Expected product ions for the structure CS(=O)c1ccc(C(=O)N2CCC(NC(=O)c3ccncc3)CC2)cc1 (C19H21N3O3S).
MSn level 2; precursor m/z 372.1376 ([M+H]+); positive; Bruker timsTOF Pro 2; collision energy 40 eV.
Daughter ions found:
major (> 30 %) at m/z 151.994 167.017 121.029.
moderate (5–30 %) at m/z 357.115 120.022 235.067 123.999.
minor (≤ 5 %) at m/z 111.027 92.026 139.022 104.027 93.034.
CCS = 176.7
